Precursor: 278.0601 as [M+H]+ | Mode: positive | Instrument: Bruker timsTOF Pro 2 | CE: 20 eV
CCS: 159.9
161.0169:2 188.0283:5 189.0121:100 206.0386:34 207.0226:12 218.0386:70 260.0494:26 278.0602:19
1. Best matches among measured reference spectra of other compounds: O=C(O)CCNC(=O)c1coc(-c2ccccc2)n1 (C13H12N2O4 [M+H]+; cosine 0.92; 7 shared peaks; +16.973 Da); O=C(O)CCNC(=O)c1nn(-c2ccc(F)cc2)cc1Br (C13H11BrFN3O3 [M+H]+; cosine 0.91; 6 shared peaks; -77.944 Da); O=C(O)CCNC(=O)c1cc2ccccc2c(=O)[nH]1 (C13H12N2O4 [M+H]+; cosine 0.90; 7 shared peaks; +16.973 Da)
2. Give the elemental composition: C12H11N3O3S
3. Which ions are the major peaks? 260.0494 C12H10N3O2S+, 218.0386 C10H8N3OS+, 206.0386 C9H8N3OS+, 189.0121 C9H5N2OS+, 188.0283 C9H6N3S+
4. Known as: 3-{[2-(pyridin-2-yl)-1,3-thiazol-4-yl]formamido}propanoic acid
5. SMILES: O=C(O)CCNC(=O)c1csc(-c2ccccn2)n1
